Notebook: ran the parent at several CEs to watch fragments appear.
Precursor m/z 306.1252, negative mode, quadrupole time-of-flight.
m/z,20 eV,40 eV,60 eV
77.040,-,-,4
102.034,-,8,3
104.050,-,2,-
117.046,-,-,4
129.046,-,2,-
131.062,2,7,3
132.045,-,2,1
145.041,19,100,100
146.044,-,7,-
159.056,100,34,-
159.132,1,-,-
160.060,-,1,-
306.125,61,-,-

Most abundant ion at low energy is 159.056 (C9H7N2O-); at high energy it is 145.041 (C8H5N2O-).
Adduct: [M-H]-
Fragments: 159.056 C9H7N2O-; 145.041 C8H5N2O-
Formula: C18H17N3O2
Smiles: c1ccc2c(=O)n(CC(=O)Nc3c(C)cccc3C)cnc2c1
Name: N-(2,6-dimethylphenyl)-2-(4-oxo-3,4-dihydroquinazolin-3-yl)acetamide
